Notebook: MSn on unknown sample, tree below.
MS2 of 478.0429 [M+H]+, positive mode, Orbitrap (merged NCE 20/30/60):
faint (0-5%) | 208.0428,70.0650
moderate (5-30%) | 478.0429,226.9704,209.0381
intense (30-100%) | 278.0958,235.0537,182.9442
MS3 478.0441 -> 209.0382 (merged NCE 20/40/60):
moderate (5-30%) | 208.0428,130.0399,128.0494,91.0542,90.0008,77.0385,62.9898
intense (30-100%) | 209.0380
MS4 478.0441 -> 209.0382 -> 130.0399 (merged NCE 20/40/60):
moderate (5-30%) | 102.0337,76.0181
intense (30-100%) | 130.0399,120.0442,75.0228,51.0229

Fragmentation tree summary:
C20H21BrN3O4S+ -(C11H12BrNO2)-> C9H9N2O2S+
Q: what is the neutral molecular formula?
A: C20H20BrN3O4S
Q: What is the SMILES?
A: c1ccc(Br)c(C(=O)OCCN2CCN(C3=NS(=O)(=O)c4ccccc43)CC2)c1
